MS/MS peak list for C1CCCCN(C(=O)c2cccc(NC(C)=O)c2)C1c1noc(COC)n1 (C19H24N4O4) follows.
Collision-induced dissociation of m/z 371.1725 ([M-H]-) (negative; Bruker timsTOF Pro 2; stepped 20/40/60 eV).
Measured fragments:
68.001:30
97.005:83
113.036:999
159.041:27
160.050:21
257.129:430
284.141:62
371.173:478
